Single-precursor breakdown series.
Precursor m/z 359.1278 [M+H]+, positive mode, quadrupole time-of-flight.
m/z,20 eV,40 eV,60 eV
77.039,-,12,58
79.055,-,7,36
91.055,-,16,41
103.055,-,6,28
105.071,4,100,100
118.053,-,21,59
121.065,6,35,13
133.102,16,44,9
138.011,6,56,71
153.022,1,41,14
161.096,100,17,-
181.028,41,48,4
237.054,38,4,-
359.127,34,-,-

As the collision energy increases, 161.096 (C11H13O+) gives way to 105.071 (C8H9+) as the dominant ion.
FRAGMENTS	237.054 C10H10ClN4O+; 181.028 C7H6ClN4+; 161.096 C11H13O+; 133.102 C10H13+; 121.065 C8H9O+; 105.071 C8H9+; 103.055 C8H7+; 91.055 C7H7+
FORMULA	C18H19ClN4O2
SMILES	Cc1cccc(C)c1OCC(O)Cn1nnc(-c2cccc(Cl)c2)n1
NAME	1-[5-(3-chlorophenyl)-2H-1,2,3,4-tetrazol-2-yl]-3-(2,6-dimethylphenoxy)propan-2-ol
